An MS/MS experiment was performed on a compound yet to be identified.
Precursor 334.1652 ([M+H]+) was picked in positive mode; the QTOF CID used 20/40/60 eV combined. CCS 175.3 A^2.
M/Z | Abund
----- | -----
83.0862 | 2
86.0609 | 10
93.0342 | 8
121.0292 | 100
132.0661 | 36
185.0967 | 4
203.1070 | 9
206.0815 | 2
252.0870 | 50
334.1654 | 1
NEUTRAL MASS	333.1576
PRECURSOR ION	C18H24NO5+
FRAGMENTS	252.0870 C12H14NO5+, 132.0661 C5H10NO3+, 121.0292 C7H5O2+
FORMULA	C18H23NO5
RDBE	8
GROUPS	carboxylic acid; amide; benzene ring; morpholine
SMILES	O=C(O)C1CN(C(=O)c2ccccc2OC2CCCCC2)CCO1
